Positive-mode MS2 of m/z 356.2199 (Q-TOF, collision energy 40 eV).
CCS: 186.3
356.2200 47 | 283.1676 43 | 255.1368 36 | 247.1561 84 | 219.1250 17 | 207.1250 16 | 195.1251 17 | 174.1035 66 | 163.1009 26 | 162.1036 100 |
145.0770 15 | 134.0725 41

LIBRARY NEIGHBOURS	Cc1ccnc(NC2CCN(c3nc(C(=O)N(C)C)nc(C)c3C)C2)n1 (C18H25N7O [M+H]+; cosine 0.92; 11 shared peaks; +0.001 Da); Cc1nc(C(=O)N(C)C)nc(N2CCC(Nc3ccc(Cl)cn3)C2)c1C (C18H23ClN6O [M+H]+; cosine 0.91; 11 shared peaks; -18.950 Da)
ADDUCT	[M+H]+
FORMULA	C18H25N7O
PRECURSOR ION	C18H26N7O+
SMILES	Cc1cnc(NC2CCN(c3nc(C(=O)N(C)C)nc(C)c3C)C2)nc1
